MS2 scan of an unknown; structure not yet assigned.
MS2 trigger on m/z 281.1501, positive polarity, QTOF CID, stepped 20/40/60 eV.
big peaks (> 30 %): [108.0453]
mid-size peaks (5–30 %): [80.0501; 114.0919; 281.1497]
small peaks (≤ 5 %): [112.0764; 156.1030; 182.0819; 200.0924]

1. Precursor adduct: [M+H]+
2. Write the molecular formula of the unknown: C14H20N2O4
3. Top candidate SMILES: Cn1cccc1C(=O)N(CCC(=O)O)CC1CCCO1
